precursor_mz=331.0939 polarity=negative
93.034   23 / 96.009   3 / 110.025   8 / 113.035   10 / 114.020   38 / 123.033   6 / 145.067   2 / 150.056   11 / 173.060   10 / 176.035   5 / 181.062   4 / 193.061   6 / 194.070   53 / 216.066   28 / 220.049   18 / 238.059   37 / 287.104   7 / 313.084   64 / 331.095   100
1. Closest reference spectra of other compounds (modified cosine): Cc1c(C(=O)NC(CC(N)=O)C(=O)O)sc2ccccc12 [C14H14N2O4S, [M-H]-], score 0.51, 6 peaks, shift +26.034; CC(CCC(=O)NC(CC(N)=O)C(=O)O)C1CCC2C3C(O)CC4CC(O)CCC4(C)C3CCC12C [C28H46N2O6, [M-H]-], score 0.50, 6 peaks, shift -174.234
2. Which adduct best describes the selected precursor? [M-H]-
3. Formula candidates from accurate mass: C16H16N2O6 (+1.0 ppm), C18H21O2PS (+3.6 ppm), C11H25ClN2O3S2 (+5.0 ppm), C10H25N2O4PS2 (+5.5 ppm); 80 CHNOPSFCl formulas within 10 ppm
4. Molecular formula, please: C16H16N2O6
5. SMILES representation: c1(C(=O)NC(CC(N)=O)C(=O)O)ccc(COc2ccccc2)o1
6. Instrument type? Bruker timsTOF Pro 2
7. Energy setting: 20 eV
8. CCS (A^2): 181.0
